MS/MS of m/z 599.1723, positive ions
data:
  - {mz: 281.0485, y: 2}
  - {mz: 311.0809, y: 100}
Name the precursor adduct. [2M+Na]+
Neutral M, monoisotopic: 288.0910
Give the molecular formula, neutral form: C15H13FN2O3
Instrument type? Bruker timsTOF Pro 2
Collision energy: 40 eV
Collision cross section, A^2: 223.0
